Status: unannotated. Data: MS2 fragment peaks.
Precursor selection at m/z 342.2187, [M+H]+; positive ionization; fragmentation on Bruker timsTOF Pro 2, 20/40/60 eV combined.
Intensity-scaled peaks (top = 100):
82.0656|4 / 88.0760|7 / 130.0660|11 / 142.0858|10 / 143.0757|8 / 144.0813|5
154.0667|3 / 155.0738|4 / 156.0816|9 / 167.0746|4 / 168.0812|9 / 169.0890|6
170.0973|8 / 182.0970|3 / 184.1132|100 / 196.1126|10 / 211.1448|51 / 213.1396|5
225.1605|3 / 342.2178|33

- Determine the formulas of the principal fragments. 211.1448 C11H19N2O2+; 196.1126 C14H14N+; 184.1132 C13H14N+; 170.0973 C12H12N+; 168.0812 C12H10N+; 156.0816 C11H10N+; 142.0858 C7H12NO2+; 130.0660 C9H8N+
- MolecularFormula: C20H27N3O2
- Translate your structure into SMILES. O=C(CCN1CCCCC1c1cc2ccccc2[nH]1)N1CCOCC1
- Which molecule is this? 3-[2-(1H-indol-2-yl)piperidin-1-yl]-1-(morpholin-4-yl)propan-1-one
